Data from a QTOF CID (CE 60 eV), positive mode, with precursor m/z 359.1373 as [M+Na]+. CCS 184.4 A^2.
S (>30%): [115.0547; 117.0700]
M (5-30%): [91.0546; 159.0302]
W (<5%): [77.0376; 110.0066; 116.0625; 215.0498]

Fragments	117.0700 C9H9+; 115.0547 C9H7+; 91.0546 C7H7+
Diagnostic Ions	91.0546 = benzyl/tropylium
Formula	C20H20N2O3
Smiles	COC(=O)c1cccc(C(=O)N(C2CC2)C2CCc3ccccc32)n1
